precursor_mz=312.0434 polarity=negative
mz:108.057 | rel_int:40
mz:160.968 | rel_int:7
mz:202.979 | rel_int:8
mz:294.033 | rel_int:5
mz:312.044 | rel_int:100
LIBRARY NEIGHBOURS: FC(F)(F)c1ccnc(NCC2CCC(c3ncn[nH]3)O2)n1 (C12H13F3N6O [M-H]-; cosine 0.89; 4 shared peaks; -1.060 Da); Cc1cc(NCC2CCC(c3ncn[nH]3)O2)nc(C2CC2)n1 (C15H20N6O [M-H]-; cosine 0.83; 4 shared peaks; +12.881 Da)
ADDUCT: [M-H]-
CANDIDATE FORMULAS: C16H4FN7 (-1.7 ppm), C12H13Cl2N5O (+3.1 ppm), C13H13F2N3S2 (-3.9 ppm); 33 CHNOPSFCl formulas within 5 ppm
FORMULA: C12H13Cl2N5O
NEUTRAL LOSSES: H2O (water) to 294.033
GROUPS: pyridine, aryl chloride
SMILES: Clc1cnc(NCC2CCC(c3ncn[nH]3)O2)c(Cl)c1
NAME: 3,5-dichloro-N-{[(2R,5S)-5-(1H-1,2,4-triazol-5-yl)oxolan-2-yl]methyl}pyridin-2-amine
INSTRUMENT: Orbitrap ID-X
COLLISION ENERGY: NCE 20%
